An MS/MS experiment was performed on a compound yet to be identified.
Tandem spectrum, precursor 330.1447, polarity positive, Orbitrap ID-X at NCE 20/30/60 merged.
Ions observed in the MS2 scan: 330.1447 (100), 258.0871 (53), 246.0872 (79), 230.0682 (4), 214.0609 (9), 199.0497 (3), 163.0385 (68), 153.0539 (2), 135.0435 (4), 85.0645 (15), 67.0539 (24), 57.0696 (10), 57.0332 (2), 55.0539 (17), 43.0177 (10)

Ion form [M+H]+; neutral M computed as 330.1447 - 1.0073 = 329.1374.
Within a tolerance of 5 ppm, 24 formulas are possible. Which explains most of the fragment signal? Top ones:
C15H21F2N3OS +0.3 ppm, 98%
C17H19N3O4 -0.4 ppm, 100%
C10H19N9O2S -2.5 ppm, 99%
C10H16FN9O3 +4.3 ppm, 100%
Parsimony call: C17H19N3O4 (-0.4 ppm, RDBE 10) beats C10H16FN9O3, which covers the fragments equally but needs more heteroatom kinds.
Given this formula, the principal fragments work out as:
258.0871 C13H12N3O3+, loss of C4H8O
246.0872 C12H12N3O3+, loss of C5H8O
163.0385 C9H7O3+, loss of C8H13N3O
85.0645 C5H9O+, loss of C12H11N3O3
67.0539 C5H7+, loss of C12H13N3O4
57.0696 C4H9+, loss of C13H11N3O4; butyl cation
55.0539 C4H7+, loss of C13H13N3O4
Assign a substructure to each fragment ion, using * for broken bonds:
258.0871 *C(*)n1cc(NC(=O)c2ccc(C(=O)OC)cc2)cn1
246.0872 *n1cc(NC(=O)c2ccc(C(=O)OC)cc2)cn1
163.0385 *C(=O)c1ccc(C(=O)OC)cc1
85.0645 *C1CCOCC1
Our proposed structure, COC(=O)c1ccc(C(=O)Nc2cnn(C3CCOCC3)c2)cc1, matches the formula C17H19N3O4.
